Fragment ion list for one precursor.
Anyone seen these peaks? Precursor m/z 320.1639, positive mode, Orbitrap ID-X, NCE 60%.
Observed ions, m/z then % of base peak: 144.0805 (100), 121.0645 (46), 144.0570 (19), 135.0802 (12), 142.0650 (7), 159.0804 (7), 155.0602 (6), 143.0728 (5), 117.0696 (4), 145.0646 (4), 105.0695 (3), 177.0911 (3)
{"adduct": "[M+H]+", "formula": "C21H21NO2", "smiles": "COc1ccc(CCCC(=O)Nc2ccc3ccccc3c2)cc1"}
